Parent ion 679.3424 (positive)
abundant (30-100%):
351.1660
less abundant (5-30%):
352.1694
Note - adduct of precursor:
[2M+Na]+
MolecularFormula:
C17H23F3N2O
Instrument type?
Bruker timsTOF Pro 2
Collision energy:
40 eV
Collision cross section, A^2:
250.3
